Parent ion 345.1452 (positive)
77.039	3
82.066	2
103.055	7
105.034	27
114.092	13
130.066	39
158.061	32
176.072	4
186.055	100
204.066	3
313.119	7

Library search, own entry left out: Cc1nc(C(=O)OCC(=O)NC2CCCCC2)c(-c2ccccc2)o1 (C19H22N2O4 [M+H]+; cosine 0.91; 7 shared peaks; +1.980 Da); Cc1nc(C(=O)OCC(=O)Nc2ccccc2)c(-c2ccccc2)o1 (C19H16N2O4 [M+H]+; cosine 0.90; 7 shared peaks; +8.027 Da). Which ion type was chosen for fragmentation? [M+H]+. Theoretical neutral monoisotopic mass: 344.1372. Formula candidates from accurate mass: C18H20N2O5 (+2.0 ppm), C11H18ClFN10 (-2.7 ppm), C15H24ClF3O3 (+3.8 ppm), C13H29ClN2O2S2 (+5.9 ppm), C14H21F5N2S (+9.8 ppm); 71 CHNOPSFCl formulas within 10 ppm. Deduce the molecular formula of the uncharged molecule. C18H20N2O5. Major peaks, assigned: 186.055 C11H8NO2+; 158.061 C10H8NO+; 130.066 C9H8N+. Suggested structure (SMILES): COCC1(C(=O)O)CCCN1C(=O)c1nc(C)oc1-c1ccccc1. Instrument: Bruker timsTOF Pro 2. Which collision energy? 40 eV. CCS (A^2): 178.9.
